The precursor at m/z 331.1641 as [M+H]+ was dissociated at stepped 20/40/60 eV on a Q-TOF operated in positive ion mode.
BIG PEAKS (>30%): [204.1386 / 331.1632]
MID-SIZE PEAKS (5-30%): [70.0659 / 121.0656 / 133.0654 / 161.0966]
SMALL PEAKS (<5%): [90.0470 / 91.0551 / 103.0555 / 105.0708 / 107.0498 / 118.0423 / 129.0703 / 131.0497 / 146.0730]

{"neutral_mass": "330.1555", "fragments": "204.1386 C13H18NO+, 161.0966 C11H13O+, 146.0730 C10H10O+, 70.0659 C4H8N+", "formula": "C16H21F3N2O2", "smiles": "COc1cccc(C2CCN(CC(=O)NCC(F)(F)F)CC2)c1"}
